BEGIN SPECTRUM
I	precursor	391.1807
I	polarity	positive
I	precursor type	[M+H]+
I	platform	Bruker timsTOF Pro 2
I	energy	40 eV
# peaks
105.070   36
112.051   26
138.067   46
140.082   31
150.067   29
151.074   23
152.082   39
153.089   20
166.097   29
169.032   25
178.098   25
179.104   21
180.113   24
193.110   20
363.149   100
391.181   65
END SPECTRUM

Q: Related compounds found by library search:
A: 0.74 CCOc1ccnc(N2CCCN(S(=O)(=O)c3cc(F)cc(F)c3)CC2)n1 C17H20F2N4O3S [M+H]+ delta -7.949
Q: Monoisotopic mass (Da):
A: 390.1726
Q: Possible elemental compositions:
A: C14H30O12 (-0.8 ppm), C14H21F3N8O2 (-1.4 ppm), C18H34Cl2F2S (+2.0 ppm), C19H26N4O3S (+2.2 ppm), C15H31FO8S (+2.7 ppm); 104 CHNOPSFCl formulas within 10 ppm
Q: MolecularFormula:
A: C19H26N4O3S
Q: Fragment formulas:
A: 363.149 C17H23N4O3S+; 152.082 C7H10N3O+; 140.082 C6H10N3O+; 138.067 C6H8N3O+; 105.070 C8H9+
Q: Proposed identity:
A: 1-(3,4-dimethylbenzenesulfonyl)-4-(4-ethoxypyrimidin-2-yl)-1,4-diazepane
Q: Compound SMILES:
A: N1(c2nccc(OCC)n2)CCCN(S(=O)(=O)c2ccc(C)c(C)c2)CC1
